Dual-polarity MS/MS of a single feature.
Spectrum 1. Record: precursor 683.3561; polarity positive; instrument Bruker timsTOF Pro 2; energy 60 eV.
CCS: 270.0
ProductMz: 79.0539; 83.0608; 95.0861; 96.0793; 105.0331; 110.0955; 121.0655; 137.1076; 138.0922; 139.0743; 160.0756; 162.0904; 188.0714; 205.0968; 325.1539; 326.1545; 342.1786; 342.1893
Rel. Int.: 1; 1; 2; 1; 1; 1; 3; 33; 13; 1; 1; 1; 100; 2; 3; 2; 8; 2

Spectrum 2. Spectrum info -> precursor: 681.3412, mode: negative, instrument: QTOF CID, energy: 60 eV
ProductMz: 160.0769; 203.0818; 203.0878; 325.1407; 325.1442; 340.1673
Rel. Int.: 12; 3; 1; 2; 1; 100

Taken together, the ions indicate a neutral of 341.1744 from 683.3561 as [2M+H]+; 341.1742 from 681.3412 as [2M-H]-.
1. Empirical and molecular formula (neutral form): C19H23N3O3
2. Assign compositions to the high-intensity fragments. from the [2M-H]- precursor, 340.1673 C19H22N3O3-, 160.0769 C10H10NO-
3. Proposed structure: CC1(C)C(=O)Nc2cc(C(=O)NC3CCC(=O)NC3C3CC3)ccc21
